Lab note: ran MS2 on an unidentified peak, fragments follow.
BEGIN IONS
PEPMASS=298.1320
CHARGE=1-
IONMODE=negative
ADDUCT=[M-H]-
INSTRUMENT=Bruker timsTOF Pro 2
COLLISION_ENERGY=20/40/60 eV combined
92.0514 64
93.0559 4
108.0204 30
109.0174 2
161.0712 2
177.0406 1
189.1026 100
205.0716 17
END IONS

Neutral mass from [M-H]-: 298.1320 + 1.0073 = 299.1393 Da.
Formula: C15H17N5O2, +3.5 ppm, RDBE 10 (one of 26 candidates at 10 ppm).
Interpreting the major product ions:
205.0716 C9H9N4O2-, loss of C6H7N
189.1026 C11H13N2O-, loss of C4H3N3O
108.0204 C4H2N3O-, loss of C11H14N2O
92.0514 C6H6N-, loss of C9H10N4O2
Putative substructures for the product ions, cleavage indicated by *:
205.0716 *C(=O)C1CCCN1C(=O)Nc1cn[nH]c1
189.1026 *N1CCCC1C(=O)Nc1ccccc1
108.0204 *C(=O)Nc1cn[nH]c1
92.0514 *Nc1ccccc1
Structure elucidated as N1(C(=O)Nc2cn[nH]c2)CCCC1C(=O)Nc1ccccc1; its formula is C15H17N5O2.
